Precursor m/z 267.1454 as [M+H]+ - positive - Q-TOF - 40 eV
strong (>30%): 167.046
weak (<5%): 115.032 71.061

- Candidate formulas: C12H18N4O3 (+0.9 ppm), C10H20F2N4S (+1.7 ppm), C7H19ClN8O (+4.1 ppm), C10H23N2O4P (-5.3 ppm), C11H23ClN2O3 (-6.0 ppm); 11 CHNOPSFCl formulas within 10 ppm
- Suggest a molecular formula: C12H18N4O3
- What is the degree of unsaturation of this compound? 6
- Best-matching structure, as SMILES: C1CNC(C)CN1C(=O)c1c(OC)ncnc1OC
